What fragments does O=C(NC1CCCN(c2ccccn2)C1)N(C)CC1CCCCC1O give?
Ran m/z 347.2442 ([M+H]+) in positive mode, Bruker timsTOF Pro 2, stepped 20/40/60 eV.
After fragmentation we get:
95.0859:3 [C7H11+]
107.0608:7 [C6H7N2+]
126.1282:5 [C8H16N+]
133.0766:30 [C8H9N2+]
144.1391:42 [C8H18NO+]
161.1079:33 [C10H13N2+]
204.1139:100 [C11H14N3O+]
347.2451:15 [C19H31N4O2+]
CCS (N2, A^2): 184.9
